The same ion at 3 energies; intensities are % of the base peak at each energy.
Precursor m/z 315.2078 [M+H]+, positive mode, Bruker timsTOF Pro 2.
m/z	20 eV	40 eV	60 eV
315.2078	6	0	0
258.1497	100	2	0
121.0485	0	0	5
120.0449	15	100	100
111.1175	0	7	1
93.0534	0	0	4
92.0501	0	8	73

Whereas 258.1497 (C16H20NO2+) is the most intense fragment under gentle conditions, 120.0449 (C7H6NO+) prevails under harsh ones.
Formula: C19H26N2O2
Smiles: CC1(C)CCC(C(=O)Nc2ccc(C(=O)NC3CC3)cc2)CC1
